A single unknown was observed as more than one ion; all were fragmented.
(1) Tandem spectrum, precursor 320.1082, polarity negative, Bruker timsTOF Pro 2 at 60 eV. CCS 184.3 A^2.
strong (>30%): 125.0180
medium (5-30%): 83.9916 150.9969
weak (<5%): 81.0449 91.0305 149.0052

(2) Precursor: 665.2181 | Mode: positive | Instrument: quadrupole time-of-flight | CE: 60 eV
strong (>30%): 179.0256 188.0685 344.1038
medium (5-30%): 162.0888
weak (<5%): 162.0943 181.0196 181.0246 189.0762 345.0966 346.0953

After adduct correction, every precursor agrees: 321.1155 from 320.1082 as [M-H]-, 321.1144 from 665.2181 as [2M+Na]+.
formula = C15H19N3O3S
fragments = from the [M-H]- precursor, 150.9969 C6H3N2OS-, 125.0180 C5H5N2S-, 83.9916 C3H2NS-, 81.0449 C4H5N2-
smiles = O=C(NCC1CC2OC1C1CC21)Nc1nc2c(s1)COCC2
